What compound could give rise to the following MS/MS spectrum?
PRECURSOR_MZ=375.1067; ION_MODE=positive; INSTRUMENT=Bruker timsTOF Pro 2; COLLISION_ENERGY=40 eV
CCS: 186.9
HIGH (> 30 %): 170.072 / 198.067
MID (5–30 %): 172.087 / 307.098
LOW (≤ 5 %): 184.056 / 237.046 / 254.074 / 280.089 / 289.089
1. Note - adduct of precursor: [M+H]+
2. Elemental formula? C18H13F3N4O2
3. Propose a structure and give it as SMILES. O=C(Nc1cc(F)cc(OC(F)F)c1)c1cccc(Nc2ncccn2)c1
